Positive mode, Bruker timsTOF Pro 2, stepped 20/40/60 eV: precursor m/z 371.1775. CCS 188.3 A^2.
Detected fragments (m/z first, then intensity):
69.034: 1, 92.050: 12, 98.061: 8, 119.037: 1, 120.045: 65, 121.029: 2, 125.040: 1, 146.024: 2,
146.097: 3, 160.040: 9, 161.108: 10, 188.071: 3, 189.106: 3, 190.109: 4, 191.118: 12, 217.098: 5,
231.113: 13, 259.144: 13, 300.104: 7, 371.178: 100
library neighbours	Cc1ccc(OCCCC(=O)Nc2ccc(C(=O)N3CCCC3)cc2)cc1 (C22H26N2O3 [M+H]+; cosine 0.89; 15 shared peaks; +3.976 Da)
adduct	[M+H]+
formula	C21H23FN2O3
precursor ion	C21H24FN2O3+
fragments	259.144 C15H19N2O2+; 231.113 C13H15N2O2+; 191.118 C11H15N2O+; 120.045 C7H6NO+; 92.050 C6H6N+
rdbe	11
smiles	O=C(CCCOc1ccc(F)cc1)Nc1ccc(C(=O)N2CCCC2)cc1
name	4-(4-fluorophenoxy)-N-[4-(pyrrolidine-1-carbonyl)phenyl]butanamide
